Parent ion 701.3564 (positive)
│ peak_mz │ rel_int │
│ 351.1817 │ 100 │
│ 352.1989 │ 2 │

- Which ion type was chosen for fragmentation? [2M+H]+
- Neutral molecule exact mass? 350.1743
- Suggest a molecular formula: C20H22N4O2
- Determine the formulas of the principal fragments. 351.1817 C20H23N4O2+
- Anyone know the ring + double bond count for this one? 12
- MS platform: Bruker timsTOF Pro 2
- Collision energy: 20 eV
- CCS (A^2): 262.9
